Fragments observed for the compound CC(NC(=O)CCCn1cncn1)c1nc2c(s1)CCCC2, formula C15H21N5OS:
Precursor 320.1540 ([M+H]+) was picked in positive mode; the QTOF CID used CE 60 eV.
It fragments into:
77.039 17
79.054 35
85.010 7
113.042 12
138.038 73
166.069 100
